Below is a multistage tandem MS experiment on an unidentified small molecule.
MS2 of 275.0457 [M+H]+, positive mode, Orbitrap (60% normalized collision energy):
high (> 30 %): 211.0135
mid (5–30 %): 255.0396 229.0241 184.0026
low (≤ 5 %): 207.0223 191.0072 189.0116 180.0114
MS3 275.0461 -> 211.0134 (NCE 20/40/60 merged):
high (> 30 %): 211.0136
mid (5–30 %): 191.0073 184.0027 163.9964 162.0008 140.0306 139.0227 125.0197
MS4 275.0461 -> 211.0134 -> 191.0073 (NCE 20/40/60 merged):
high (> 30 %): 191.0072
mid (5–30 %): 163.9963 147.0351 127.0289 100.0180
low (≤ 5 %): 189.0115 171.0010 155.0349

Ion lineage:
C11H10F3N2OS+ -(C2H5FO)-> C9H5F2N2S+ -(FH)-> C9H4FN2S+
formula: C11H9F3N2OS
smiles: c1ccc(C(F)(F)F)c2nc(N3CC(O)C3)sc12
